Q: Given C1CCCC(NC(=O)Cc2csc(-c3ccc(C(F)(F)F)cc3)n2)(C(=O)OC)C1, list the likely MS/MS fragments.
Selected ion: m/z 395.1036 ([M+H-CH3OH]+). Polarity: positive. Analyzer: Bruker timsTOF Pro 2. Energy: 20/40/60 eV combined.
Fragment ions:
strong (>30%): 98.097 367.108
medium (5-30%): 244.020 367.096 242.023
CCS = 188.0
